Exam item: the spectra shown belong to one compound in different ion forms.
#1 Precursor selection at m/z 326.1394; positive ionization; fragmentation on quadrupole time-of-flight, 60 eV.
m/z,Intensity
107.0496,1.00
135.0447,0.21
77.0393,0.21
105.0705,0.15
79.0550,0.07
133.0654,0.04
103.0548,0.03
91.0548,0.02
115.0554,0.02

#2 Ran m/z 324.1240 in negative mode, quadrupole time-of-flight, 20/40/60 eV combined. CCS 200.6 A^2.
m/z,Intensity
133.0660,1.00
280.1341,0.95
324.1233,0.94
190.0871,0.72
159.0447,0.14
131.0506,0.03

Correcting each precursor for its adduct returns 325.1321 from 326.1394 as [M+H]+; 325.1313 from 324.1240 as [M-H]-.
Formula: C19H19NO4
Fragments: from the [M+H]+ precursor, 135.0447 C8H7O2+, 107.0496 C7H7O+, 105.0705 C8H9+, 79.0550 C6H7+, 77.0393 C6H5+
Smiles: CN(Cc1ccc(C(=O)O)cc1)C(=O)C1CCOc2ccccc21
